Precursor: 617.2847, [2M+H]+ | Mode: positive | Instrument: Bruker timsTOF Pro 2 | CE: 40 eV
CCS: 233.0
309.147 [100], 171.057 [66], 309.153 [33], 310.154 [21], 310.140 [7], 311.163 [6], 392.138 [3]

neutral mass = 308.1386
formula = C16H16N6O
precursor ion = C32H33N12O2+
fragments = 309.147 C16H17N6O+; 171.057 C10H7N2O+
groups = amide, benzene ring, pyrazole
name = 1-(2-{3-methyl-5H,6H,7H,8H-[1,2,4]triazolo[4,3-a]pyrazine-7-carbonyl}phenyl)-1H-pyrazole
smiles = Cc1nnc2n1CCN(C(=O)c1ccccc1-n1cccn1)C2
